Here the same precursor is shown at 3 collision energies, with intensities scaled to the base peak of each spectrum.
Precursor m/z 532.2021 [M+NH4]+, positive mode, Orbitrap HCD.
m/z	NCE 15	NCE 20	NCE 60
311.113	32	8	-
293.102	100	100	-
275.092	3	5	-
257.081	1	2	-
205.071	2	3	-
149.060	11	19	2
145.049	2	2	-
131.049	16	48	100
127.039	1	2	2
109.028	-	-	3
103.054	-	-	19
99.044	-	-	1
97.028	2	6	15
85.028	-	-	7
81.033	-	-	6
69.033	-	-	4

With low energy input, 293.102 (C15H17O6+) is the prominent product ion; with high energy input, 131.049 (C9H7O+) is.
1. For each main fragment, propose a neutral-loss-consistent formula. 311.113 C15H19O7+; 293.102 C15H17O6+; 149.060 C9H9O2+; 131.049 C9H7O+; 103.054 C8H7+; 97.028 C5H5O2+
2. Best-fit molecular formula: C23H30O13
3. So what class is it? Cinnamic acids and derivatives / Cinnamic acid esters
4. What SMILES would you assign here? CC(=O)OC1C(CO)OC(CO)(OC2OC(COC(=O)C=Cc3ccccc3)C(O)C(O)C2O)C1O
